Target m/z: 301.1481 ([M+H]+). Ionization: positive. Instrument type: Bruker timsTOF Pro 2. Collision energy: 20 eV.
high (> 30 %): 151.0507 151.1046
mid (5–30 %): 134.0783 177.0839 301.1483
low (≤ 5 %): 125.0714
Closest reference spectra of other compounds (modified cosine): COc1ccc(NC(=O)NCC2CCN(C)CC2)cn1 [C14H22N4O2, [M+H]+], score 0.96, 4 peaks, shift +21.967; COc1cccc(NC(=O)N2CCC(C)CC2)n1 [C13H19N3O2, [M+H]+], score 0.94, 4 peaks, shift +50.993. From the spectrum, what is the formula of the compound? C13H18F2N4O2. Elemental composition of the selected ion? C13H19F2N4O2+. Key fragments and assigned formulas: 151.1046 C6H13F2N2+, 151.0507 C7H7N2O2+, 134.0783 C6H10F2N+. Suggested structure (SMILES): COc1cc(NC(=O)NC2CCN(CC(F)F)C2)ccn1. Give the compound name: 3-[1-(2,2-difluoroethyl)pyrrolidin-3-yl]-1-(2-methoxypyridin-4-yl)urea.
